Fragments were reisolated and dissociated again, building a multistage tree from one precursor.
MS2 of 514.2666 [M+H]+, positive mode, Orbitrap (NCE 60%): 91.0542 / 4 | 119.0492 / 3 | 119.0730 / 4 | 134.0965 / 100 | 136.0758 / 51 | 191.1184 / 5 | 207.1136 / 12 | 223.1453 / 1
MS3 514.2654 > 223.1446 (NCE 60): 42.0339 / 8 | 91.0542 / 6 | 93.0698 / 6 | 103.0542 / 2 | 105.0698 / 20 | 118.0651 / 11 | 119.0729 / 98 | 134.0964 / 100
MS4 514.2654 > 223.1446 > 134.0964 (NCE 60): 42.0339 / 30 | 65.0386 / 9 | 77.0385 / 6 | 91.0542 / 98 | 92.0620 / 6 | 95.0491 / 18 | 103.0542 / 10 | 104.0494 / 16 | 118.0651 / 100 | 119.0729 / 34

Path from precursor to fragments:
C26H36N5O6+ -(C14H17N3O4)-> C12H19N2O2+ -(C3H7NO2)-> C9H12N+
formula	C26H35N5O6
smiles	CC(NC(=O)C(N)Cc1ccc(O)cc1)C(=O)NCC(=O)N(C)C(Cc1ccccc1)C(=O)NCCO
name	DAMGO
